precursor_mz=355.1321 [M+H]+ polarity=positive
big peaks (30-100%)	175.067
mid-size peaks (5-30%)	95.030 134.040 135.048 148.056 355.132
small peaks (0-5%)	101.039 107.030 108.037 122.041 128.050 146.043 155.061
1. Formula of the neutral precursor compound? C17H15FN6O2
2. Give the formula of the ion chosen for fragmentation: C17H16FN6O2+
3. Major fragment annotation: 175.067 C10H8FN2+, 95.030 C6H4F+
4. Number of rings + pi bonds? 13
5. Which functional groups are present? benzene ring; imidazole; pyrazole; pyrimidine; aryl fluoride
6. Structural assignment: Cn1c(=O)c2c(ncn2Cc2ccn(-c3cccc(F)c3)n2)n(C)c1=O
7. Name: 7-{[1-(3-fluorophenyl)-1H-pyrazol-3-yl]methyl}-1,3-dimethyl-2,3,6,7-tetrahydro-1H-purine-2,6-dione
8. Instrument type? Bruker timsTOF Pro 2
9. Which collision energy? 20/40/60 eV combined
10. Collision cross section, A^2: 186.6
